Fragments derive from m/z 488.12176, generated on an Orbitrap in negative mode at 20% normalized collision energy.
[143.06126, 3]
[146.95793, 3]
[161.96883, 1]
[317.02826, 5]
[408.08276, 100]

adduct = [M-H]-
neutral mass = 489.1293
candidate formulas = C21H19F3N7O2P (+0.1 ppm), C25H23N5O2S2 (-0.6 ppm), C20H23F4N5OS2 (+2.1 ppm), C23H24ClN3O7 (-2.5 ppm); 190 CHNOPSFCl formulas within 5 ppm
formula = C25H23N5O2S2
rdbe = 17
smiles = N#Cc1ccc2c(c1)CN(S(=O)(=O)c1cccs1)C(Cc1ccccc1)CN2Cc1cnc[nH]1
